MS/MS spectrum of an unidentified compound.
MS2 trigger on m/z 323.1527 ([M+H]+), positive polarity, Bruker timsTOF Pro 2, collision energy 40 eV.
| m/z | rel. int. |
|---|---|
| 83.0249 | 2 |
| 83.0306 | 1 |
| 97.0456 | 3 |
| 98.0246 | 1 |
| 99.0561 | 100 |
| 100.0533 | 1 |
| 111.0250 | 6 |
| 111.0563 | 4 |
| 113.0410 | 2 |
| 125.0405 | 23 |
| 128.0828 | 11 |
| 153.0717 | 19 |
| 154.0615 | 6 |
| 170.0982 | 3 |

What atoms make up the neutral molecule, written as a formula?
C15H19FN4O3
Suggested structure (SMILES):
Cc1noc(CCNC(=O)NC(C)COc2ccccc2F)n1
